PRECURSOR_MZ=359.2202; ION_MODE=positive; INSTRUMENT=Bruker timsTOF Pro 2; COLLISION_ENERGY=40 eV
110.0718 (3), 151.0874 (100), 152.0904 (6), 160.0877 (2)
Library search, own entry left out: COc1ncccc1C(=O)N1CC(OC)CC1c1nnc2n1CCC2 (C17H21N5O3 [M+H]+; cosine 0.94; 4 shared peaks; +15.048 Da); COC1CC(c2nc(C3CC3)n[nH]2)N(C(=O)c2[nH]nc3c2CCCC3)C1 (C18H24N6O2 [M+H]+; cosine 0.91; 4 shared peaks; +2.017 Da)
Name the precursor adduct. [M+H]+
What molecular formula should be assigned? C18H26N6O2
Annotate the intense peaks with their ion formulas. 151.0874 C8H11N2O+
Proposed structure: COC1CC(c2nnc3n2CCC3)N(C(=O)c2cc(C(C)C)n(C)n2)C1
